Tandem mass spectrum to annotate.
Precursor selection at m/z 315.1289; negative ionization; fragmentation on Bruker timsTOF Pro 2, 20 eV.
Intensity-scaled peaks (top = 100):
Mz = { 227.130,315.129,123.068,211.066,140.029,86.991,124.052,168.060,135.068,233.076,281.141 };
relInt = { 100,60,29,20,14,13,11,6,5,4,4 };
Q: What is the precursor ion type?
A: [M-H]-
Q: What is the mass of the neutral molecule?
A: 316.1358
Q: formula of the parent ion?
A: C16H19N4OS-
Q: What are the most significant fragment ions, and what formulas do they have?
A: 211.066 C8H11N4OS-, 168.060 C7H10N3S-, 140.029 C5H6N3S-, 86.991 C3H3OS-
Q: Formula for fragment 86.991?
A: C3H3OS-
Q: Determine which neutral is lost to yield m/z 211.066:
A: C8H8
Q: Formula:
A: C16H20N4OS
Q: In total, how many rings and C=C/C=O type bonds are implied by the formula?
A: 9
Q: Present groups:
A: amide; thioether; benzene ring; pyrimidine
Q: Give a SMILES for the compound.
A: CC(Sc1nc(C)cc(N)n1)C(=O)NCCc1ccccc1
Q: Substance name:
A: 2-[(4-amino-6-methylpyrimidin-2-yl)sulfanyl]-N-(2-phenylethyl)propanamide
